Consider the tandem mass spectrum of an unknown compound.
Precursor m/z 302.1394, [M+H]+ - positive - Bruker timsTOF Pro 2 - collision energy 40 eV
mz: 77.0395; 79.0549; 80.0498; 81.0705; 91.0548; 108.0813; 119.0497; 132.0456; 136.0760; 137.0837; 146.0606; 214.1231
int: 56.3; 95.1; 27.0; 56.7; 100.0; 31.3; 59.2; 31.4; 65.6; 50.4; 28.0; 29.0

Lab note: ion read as [M+H]+, so M = 302.1394 - 1.0073 = 301.1321 Da.
Taking C17H19NO4 from the 31 candidates at 10 ppm (+2.4 ppm error, RDBE 9).
Peak-by-peak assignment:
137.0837 C8H11NO+, loss of C9H9O3
136.0760 C8H10NO+, loss of C9H10O3
119.0497 C8H7O+, loss of C9H13NO3
91.0548 C7H7+, loss of C10H13NO4; benzyl/tropylium
81.0705 C6H9+, loss of C11H11NO4
79.0549 C6H7+, loss of C11H13NO4
77.0395 C6H5+, loss of C11H15NO4; phenyl
Annotation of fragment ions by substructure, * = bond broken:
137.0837 *Cc1noc2c1CCCC2
136.0760 *Cc1noc2c1CCCC2
91.0548 *Cc1ccc(*)cc1
79.0549 *c1ccc(*)cc1
Answer: C17H19NO4, COC(=O)Cc1ccc(OCc2noc3c2CCCC3)cc1
